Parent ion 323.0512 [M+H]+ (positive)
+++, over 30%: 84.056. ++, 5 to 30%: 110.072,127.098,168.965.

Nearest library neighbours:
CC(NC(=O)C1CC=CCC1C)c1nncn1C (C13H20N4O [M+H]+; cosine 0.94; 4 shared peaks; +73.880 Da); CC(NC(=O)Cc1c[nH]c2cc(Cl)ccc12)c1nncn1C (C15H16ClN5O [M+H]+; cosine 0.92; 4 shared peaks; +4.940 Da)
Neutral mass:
322.0429
Neutral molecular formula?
C13H15BrN4O
Note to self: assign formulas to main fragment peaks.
168.965 C7H6Br+; 127.098 C5H11N4+; 110.072 C5H8N3+; 84.056 C3H6N3+
Substructures:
amide; benzene ring; aryl bromide
Canonical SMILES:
N(C(=O)Cc1cccc(Br)c1)C(C)c1nncn1C
Which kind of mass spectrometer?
Bruker timsTOF Pro 2
Energy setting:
40 eV
Collision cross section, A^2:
166.8
